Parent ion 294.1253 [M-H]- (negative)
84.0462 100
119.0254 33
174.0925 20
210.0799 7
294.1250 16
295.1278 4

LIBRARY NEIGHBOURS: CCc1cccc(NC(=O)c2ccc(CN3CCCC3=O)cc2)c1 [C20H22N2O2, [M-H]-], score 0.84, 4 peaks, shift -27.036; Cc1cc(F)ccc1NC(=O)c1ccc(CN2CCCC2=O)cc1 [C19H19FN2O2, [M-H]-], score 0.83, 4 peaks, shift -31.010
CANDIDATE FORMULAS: C17H17N3O2 (+1.7 ppm), C14H18FN3O3 (-2.2 ppm), C10H22N3O5P (+9.7 ppm), C14H21N3O2S (-9.7 ppm); 24 CHNOPSFCl formulas within 10 ppm
FORMULA: C17H17N3O2
GROUPS: amide; lactam; benzene ring; pyridine
SMILES: O=C(Nc1cccnc1)c1cccc(CN2CCCC2=O)c1
NAME: 3-[(2-oxopyrrolidin-1-yl)methyl]-N-(pyridin-3-yl)benzamide
INSTRUMENT: Bruker timsTOF Pro 2
COLLISION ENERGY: 40 eV
CCS: 177.9
